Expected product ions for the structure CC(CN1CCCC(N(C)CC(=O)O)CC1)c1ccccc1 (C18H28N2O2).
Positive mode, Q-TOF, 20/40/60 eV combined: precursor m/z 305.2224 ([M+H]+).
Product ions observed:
major (above 30% of base peak): [91.055 [C7H7+], 216.176 [C15H22N+], 305.223 [C18H29N2O2+]]
moderate (5-30%): [119.087 [C9H11+]]
minor (below 5%): [98.097 [C6H12N+], 142.087 [C7H12NO2+], 162.128 [C11H16N+], 188.144 [C13H18N+]]
Collision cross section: 170.1
